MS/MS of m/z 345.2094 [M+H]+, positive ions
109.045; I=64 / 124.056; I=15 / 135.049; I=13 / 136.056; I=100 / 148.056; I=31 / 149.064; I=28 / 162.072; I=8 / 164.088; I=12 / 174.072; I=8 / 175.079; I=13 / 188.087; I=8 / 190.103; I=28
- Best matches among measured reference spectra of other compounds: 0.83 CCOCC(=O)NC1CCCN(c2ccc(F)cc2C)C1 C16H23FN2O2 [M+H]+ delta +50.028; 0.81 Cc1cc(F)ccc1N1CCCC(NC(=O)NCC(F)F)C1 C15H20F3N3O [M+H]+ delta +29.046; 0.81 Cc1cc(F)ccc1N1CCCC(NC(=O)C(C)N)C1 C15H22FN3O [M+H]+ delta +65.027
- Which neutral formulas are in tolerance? C19H25FN4O (+2.6 ppm), C13H27F3N4O3 (-4.1 ppm), C11H29FN6O3S (+4.5 ppm); 31 CHNOPSFCl formulas within 10 ppm
- Determine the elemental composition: C19H25FN4O
- What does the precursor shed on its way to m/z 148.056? C10H19N3O
- Any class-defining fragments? 109.045 = fluorobenzyl
- What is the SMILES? N1(c2ccc(F)cc2CN(C)c2nccc(C)n2)CCC(OC)CC1
- MS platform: Bruker timsTOF Pro 2
- Which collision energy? 60 eV
- CCS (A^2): 179.0
